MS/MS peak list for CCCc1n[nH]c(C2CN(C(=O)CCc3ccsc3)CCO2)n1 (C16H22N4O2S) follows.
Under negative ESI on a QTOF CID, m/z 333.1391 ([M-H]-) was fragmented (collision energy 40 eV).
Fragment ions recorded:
**large (over 30%)** 195.1253 [C9H15N4O-], 165.1148 [C8H13N4-]
**medium (5 to 30%)** 124.0888 [C6H10N3-], 136.0887 [C7H10N3-], 150.0915
**small (up to 5%)** 123.0810, 177.1137 [C9H13N4-], 111.0286 [C6H7S-], 149.0830 [C7H9N4-]
